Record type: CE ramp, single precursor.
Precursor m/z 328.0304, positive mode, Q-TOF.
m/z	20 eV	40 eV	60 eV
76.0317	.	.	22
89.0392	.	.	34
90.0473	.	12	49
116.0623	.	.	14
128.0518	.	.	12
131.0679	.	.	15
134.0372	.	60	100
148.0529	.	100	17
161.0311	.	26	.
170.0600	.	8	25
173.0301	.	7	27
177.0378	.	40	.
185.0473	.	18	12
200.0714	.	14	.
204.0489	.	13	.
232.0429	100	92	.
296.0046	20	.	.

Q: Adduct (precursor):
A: [M+H]+
Q: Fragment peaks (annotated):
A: 296.0046 C12H10NO4S2+, 148.0529 C9H8O2+, 134.0372 C8H6O2+, 90.0473 C7H6+, 89.0392 C7H5+, 76.0317 C6H4+
Q: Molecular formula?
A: C13H13NO5S2
Q: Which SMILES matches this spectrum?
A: COC(=O)c1ccc(S(=O)(=O)Nc2ccsc2)cc1OC
Q: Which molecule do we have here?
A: methyl 2-methoxy-4-[(thiophen-3-yl)sulfamoyl]benzoate
